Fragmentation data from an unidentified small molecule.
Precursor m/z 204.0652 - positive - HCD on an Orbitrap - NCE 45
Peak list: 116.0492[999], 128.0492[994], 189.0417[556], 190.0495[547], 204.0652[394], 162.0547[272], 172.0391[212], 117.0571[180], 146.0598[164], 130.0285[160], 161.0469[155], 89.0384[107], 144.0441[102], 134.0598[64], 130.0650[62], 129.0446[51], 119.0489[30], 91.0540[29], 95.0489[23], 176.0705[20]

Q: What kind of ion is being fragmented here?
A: [M+H]+
Q: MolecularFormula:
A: C11H9NO3
Q: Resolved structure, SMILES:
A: c1(OC)cc(C(=O)O)c2ccccc2n1
